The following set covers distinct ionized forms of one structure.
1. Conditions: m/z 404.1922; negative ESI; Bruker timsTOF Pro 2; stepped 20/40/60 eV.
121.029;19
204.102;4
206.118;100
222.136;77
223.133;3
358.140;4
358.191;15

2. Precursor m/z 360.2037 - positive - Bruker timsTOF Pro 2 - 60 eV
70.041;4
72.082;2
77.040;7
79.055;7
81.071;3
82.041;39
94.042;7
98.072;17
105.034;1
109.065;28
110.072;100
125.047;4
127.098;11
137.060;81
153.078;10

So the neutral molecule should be 359.1940 from 404.1922 as [M+HCOO]-, 359.1964 from 360.2037 as [M+H]+.
Question: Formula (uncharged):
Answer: C18H25N5O3
Question: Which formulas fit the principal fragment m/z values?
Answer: from the [M+H]+ precursor, 137.060 C8H9O2+; 110.072 C5H8N3+; 109.065 C7H9O+; 98.072 C4H8N3+; 82.041 C3H4N3+
Question: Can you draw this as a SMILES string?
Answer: CCn1ncnc1CNC(=O)N1Cc2ccc(OC)cc2OC(C)(C)C1
